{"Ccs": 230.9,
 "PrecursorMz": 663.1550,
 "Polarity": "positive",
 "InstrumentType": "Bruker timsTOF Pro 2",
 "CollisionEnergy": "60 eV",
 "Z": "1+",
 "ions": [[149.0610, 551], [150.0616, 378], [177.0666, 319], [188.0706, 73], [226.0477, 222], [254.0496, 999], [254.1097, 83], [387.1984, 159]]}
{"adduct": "[2M+H]+", "neutral_mass": "331.0726", "formula": "C13H17NO7S", "fragments": "149.0610 C9H9O2+", "rdbe": "6", "smiles": "COC(=O)c1cccc(S(=O)(=O)NCC(C)(O)C(=O)O)c1C", "name": "2-hydroxy-3-[3-(methoxycarbonyl)-2-methylbenzenesulfonamido]-2-methylpropanoic acid"}
